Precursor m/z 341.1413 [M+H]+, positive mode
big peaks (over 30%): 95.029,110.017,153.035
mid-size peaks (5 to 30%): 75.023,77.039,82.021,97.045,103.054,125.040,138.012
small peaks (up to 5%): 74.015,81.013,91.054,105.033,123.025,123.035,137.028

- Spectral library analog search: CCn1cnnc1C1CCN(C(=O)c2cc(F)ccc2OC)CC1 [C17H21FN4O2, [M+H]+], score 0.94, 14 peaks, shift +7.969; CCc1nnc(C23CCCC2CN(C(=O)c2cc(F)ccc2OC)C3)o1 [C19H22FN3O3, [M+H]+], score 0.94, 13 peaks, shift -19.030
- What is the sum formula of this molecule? C18H17FN4O2
- Which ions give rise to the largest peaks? 153.035 C8H6FO2+; 95.029 C6H4F+; 77.039 C6H5+
- Telltale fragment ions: 77.039 = phenyl
- Anyone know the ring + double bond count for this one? 12
- Which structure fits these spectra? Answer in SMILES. O(C)c1ccc(F)cc1C(=O)NC(Cn1cncn1)c1ccccc1
- Instrument: Bruker timsTOF Pro 2
- Collision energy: 60 eV
- CCS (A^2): 182.3
